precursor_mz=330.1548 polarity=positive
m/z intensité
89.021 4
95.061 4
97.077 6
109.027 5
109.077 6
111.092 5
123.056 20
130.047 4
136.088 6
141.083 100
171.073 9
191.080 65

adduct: [M+H]+
formula: C14H18F3N5O
fragments: 191.080 C8H10F3N2+, 171.073 C8H9F2N2+, 123.056 C6H7N2O+, 111.092 C6H11N2+, 97.077 C5H9N2+
smiles: Cc1cnn(C)c1C(=O)NC(c1c(C)nn(C)c1C)C(F)(F)F
instrument: Bruker timsTOF Pro 2
collision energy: 60 eV
ccs: 174.2
